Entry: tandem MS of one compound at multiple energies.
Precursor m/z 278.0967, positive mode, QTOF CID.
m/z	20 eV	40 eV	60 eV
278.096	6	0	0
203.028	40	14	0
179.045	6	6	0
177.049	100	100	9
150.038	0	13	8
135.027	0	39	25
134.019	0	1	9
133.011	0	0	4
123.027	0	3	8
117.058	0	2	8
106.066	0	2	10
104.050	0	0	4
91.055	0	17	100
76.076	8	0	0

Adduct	[M+H]+
Fragments	203.028 C10H7N2OS+; 177.049 C9H9N2S+
Formula	C13H15N3O2S
Smiles	CC(CO)NC(=O)Nc1ncc(-c2ccccc2)s1
Name	3-(1-hydroxypropan-2-yl)-1-(5-phenyl-1,3-thiazol-2-yl)urea
